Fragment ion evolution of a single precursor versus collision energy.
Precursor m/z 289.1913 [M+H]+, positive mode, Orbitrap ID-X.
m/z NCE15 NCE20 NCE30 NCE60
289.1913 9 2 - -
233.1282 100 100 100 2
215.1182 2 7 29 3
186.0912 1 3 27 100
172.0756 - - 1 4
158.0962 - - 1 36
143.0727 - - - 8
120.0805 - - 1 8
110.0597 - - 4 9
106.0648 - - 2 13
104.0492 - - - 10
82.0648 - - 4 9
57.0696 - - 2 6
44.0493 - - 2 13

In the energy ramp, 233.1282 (C13H17N2O2+) starts as the base peak and 186.0912 (C12H12NO+) ends as it.
1. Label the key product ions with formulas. 233.1282 C13H17N2O2+, 215.1182 C13H15N2O+, 186.0912 C12H12NO+, 158.0962 C11H12N+, 106.0648 C7H8N+, 104.0492 C7H6N+, 44.0493 C2H6N+
2. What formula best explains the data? C17H24N2O2
3. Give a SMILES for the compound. CC(C)(C)OC(=O)C12CNCC1CN(c1ccccc1)C2
4. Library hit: tert-Butyl (3aR,6aR)-2-phenylhexahydropyrrolo[3,4-c]pyrrole-3a(1H)-carboxylate
